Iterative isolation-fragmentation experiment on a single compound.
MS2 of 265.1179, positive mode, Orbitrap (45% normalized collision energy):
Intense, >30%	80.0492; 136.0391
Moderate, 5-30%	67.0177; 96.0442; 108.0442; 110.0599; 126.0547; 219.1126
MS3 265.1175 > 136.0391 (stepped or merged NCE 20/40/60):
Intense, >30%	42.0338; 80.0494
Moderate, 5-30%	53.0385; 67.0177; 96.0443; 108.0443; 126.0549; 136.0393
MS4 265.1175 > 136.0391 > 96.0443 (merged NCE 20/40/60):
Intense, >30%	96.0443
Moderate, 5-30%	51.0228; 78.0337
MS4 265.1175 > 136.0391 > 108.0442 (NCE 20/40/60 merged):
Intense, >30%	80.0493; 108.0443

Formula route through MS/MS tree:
C13H17N2O4+ -(C6H11NO2)-> C7H6NO2+ -(C2O)-> C5H6NO+
C13H17N2O4+ -(C6H11NO2)-> C7H6NO2+ -(CO)-> C6H6NO+
ADDUCT: [M+H]+
FORMULA: C13H16N2O4
SMILES: Cn1ccc(C(=O)N2CCCC(C(=O)O)C2)cc1=O
NAME: 1-(1-methyl-2-oxo-1,2-dihydropyridine-4-carbonyl)piperidine-3-carboxylic acid
